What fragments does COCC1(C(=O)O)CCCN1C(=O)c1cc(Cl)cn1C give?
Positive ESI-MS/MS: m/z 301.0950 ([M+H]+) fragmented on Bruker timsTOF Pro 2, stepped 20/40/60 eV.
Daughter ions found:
78.034 (5, C5H4N+), 82.066 (2, C5H8N+), 87.000 (8), 114.011 (13, C5H5ClN+), 114.092 (21, C6H12NO+), 142.006 (100, C6H5ClNO+), 255.090 (7, C12H16ClN2O2+), 269.069 (24, C12H14ClN2O3+), 301.095 (2, C13H18ClN2O4+)
CCS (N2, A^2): 164.2
